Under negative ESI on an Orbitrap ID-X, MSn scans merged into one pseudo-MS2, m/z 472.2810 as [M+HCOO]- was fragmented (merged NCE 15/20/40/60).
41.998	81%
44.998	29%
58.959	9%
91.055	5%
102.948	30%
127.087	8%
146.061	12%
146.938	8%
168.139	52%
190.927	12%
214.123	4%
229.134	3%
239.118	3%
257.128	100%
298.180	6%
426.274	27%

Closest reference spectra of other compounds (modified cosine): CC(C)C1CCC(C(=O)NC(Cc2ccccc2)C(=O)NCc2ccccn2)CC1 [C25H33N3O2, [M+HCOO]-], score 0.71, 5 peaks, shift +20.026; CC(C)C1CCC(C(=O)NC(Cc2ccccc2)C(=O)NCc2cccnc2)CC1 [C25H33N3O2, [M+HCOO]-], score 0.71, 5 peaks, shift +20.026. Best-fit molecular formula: C25H37N3O3. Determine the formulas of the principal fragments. 426.274 C25H36N3O3-, 257.128 C15H17N2O2-, 168.139 C10H18NO-, 146.061 C9H8NO-, 41.998 CNO-. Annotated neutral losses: CH2O2 (formic acid from the adduct) to 426.274. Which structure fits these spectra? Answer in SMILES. C1CC(C(N)=O)CCN1C(=O)C(Cc1ccccc1)NC(=O)C1CCC(C(C)C)CC1.
